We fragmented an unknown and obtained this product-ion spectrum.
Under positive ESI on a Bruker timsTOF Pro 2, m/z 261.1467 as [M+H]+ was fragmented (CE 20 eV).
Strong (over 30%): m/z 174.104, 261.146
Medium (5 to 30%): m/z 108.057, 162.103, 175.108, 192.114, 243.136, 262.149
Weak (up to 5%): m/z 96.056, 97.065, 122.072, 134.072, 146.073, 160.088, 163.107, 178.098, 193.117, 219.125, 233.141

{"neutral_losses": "H2O (water) to 243.136", "formula": "C12H16N6O", "rdbe": "8", "smiles": "OC1(Cn2ccnn2)CCCN(c2ncccn2)C1"}
